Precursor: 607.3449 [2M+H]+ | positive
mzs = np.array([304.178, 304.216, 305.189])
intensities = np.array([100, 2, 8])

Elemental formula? C15H21N5O2. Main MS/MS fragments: 304.178 C15H22N5O2+. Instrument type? Bruker timsTOF Pro 2. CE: 20 eV. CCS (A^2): 261.4.
